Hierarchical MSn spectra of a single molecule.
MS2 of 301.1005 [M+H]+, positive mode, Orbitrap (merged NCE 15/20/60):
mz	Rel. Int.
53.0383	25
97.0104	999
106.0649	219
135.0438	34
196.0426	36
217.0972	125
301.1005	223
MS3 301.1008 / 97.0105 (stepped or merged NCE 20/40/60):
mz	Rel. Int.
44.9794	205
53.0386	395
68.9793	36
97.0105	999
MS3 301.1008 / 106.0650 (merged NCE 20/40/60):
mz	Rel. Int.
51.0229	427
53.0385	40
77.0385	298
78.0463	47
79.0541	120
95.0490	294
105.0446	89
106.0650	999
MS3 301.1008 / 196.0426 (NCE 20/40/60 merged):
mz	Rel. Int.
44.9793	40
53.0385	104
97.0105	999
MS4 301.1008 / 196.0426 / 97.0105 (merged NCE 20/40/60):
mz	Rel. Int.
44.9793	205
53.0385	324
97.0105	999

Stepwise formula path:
C16H17N2O2S+, minus C11H12N2O2 gives C5H5S+
C16H17N2O2S+, minus C9H9NO2S gives C7H8N+
C16H17N2O2S+, minus C7H7N gives C9H10NO2S+, minus C4H5NO2 gives C5H5S+
{"formula": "C16H16N2O2S", "smiles": "O=C1CC(C(=O)NCc2cccs2)CN1c1ccccc1"}
